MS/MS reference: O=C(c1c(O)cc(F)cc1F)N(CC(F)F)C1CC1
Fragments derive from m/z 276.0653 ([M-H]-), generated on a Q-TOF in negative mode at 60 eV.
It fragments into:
+++ [30-100%]: 85.008, 89.003 [C6HO-], 93.015 [C6H2F-], 100.013 [C5H2F2-], 106.994, 113.004, 113.999, 128.008 [C6H2F2O-], 129.016 [C6H3F2O-], 133.010, 153.016, 154.013
++ [5-30%]: 73.008, 78.999 [C5F-], 80.006 [C5HF-], 105.014, 112.020 [C5H3FNO-], 119.017, 134.005
Ion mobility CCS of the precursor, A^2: 149.8
